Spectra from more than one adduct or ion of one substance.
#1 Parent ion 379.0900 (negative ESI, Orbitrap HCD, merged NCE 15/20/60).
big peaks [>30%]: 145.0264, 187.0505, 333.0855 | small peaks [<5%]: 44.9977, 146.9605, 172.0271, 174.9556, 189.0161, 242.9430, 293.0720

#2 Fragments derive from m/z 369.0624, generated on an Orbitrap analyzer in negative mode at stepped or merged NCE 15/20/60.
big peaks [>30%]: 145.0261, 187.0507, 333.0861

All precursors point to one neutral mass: 334.0918 from 379.0900 as [M+HCOO]-; 334.0930 from 369.0624 as [M+Cl]-.
{"formula": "C17H13F3N2O2", "fragments": "from the [M+HCOO]- precursor, 333.0855 C17H12F3N2O2-, 293.0720 C17H10FN2O2-, 187.0505 C10H7N2O2-, 145.0264 C7H4F3-", "smiles": "O=C1Cc2cc(NC(=O)c3ccccc3C(F)(F)F)ccc2N1C"}
